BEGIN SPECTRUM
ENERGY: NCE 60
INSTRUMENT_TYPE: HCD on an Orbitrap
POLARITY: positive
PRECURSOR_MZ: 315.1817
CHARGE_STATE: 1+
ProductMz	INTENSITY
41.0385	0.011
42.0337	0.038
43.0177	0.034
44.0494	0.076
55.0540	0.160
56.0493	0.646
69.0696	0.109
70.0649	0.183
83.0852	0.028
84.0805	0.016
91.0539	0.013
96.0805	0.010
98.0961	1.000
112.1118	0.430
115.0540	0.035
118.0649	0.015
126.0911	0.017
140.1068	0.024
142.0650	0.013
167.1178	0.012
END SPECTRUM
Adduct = [M+H]+
Formula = C17H22N4O2
Groups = amide, alcohol, benzene ring, piperidine
Smiles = CC1CCN(C(=O)Cn2cc(C(O)c3ccccc3)nn2)CC1
